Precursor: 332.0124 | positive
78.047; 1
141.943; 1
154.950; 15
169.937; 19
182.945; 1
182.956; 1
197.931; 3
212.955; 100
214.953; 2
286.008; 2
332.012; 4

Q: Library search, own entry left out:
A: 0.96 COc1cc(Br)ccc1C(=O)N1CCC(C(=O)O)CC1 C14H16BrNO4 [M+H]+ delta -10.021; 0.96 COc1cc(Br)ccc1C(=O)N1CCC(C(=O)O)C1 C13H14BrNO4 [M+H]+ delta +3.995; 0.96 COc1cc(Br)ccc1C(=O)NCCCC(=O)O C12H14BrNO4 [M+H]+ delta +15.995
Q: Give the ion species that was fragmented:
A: [M+H]+
Q: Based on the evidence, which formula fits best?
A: C12H14BrNO5
Q: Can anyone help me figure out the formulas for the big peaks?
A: 212.955 C8H6BrO2+; 169.937 C6H3BrO+; 154.950 C6H4Br+
Q: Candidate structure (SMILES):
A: C(NC(=O)c1ccc(Br)cc1OC)C(OC)C(=O)O
Q: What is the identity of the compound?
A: 3-[(4-bromo-2-methoxyphenyl)formamido]-2-methoxypropanoic acid
Q: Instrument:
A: Bruker timsTOF Pro 2
Q: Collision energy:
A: 20/40/60 eV combined
Q: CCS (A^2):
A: 164.6
